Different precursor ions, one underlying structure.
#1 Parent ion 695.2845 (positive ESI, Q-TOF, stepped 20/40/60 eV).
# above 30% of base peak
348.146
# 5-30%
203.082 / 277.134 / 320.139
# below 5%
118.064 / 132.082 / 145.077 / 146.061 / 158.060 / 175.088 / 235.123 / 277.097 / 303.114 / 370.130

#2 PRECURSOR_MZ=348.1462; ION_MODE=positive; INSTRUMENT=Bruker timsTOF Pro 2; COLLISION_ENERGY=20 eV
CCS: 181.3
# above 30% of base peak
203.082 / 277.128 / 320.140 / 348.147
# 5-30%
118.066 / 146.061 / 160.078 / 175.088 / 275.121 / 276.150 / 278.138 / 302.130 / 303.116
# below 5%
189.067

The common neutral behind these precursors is 347.1386 from 695.2845 as [2M+H]+; 347.1389 from 348.1462 as [M+H]+.
Q: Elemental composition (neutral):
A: C19H17N5O2
Q: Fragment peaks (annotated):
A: from the [2M+H]+ precursor, 348.146 C19H18N5O2+; 146.061 C9H8NO+
Q: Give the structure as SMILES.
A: Cc1cccc(-n2cc(C(=O)N3CCNC(=O)c4ccccc43)nn2)c1
